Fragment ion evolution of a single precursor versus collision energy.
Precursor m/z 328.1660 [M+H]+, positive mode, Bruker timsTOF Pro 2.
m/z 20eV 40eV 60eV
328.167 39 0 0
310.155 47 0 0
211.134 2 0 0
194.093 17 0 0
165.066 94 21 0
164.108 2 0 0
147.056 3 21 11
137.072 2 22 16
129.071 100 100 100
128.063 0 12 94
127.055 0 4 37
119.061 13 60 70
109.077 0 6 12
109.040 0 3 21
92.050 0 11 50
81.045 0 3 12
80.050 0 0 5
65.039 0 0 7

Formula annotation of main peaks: 310.155 C18H20N3O2+; 194.093 C9H12N3O2+; 165.066 C8H9N2O2+; 147.056 C8H7N2O+; 137.072 C7H9N2O+; 129.071 C10H9+; 128.063 C10H8+; 127.055 C10H7+
Anyone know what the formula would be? C18H21N3O3
What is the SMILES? O=C(NCC1(O)Cc2ccccc2C1)c1c[nH]nc1C1CCOC1
